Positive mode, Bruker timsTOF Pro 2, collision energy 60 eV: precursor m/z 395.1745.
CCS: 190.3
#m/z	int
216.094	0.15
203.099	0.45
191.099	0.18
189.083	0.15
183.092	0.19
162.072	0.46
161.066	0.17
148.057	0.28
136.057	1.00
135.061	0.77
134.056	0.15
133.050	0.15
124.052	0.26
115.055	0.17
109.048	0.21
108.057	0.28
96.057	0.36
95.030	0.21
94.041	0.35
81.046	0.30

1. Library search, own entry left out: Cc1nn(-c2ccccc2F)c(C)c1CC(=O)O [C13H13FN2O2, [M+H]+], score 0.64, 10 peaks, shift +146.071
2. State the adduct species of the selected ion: [M+H]+
3. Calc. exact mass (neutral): 394.1666
4. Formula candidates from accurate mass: C23H26ClF3 (-0.7 ppm), C19H19FN8O (+1.6 ppm), C15H29F3O6S (+9.0 ppm); 110 CHNOPSFCl formulas within 10 ppm
5. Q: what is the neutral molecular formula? C19H19FN8O
6. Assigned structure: Cc1nn(-c2ccccc2F)c(C)c1C1COCCN1c1nccn2nnnc12
